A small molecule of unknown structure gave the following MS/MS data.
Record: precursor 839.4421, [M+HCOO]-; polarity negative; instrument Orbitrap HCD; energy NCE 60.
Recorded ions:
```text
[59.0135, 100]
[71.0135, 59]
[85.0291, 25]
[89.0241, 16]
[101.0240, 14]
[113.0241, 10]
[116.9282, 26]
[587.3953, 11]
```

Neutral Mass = 794.4453
Diagnostic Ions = 113.0241 = hexuronic-acid or hexose ring fragment; 59.0135 = acetate or sugar cross-ring ion
Formula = C42H66O14
Rdbe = 10
Smiles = CC1CCC2(C(=O)OC3OC(CO)C(O)C(O)C3O)CCC3(C(=O)O)C(=CCC4C5(C)CCC(OC6OC(C)C(O)C(O)C6O)C(C)(C)C5CCC43C)C2C1C
Name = Quinovic acid 3-O-(6-deoxy-beta-D-glucopyranoside) 28-O-beta-D-glucopyranosyl ester
Main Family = Rubiaceae
